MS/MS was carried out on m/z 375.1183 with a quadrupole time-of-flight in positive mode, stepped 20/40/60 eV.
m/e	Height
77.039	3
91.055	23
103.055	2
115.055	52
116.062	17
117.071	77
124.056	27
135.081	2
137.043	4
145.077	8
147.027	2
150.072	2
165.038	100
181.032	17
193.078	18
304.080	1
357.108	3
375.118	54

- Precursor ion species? [M+H]+
- Which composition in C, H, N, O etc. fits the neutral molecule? C19H19FN2O3S
- What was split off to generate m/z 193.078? C9H10O2S
- What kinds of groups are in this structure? lactam; sulfonamide; benzene ring; aryl fluoride
- Inferred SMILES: O=C1C(NS(=O)(=O)c2ccc3c(c2)CCC3)CCN1c1ccccc1F
- Exam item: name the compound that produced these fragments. N-[1-(2-fluorophenyl)-2-oxopyrrolidin-3-yl]-2,3-dihydro-1H-indene-5-sulfonamide
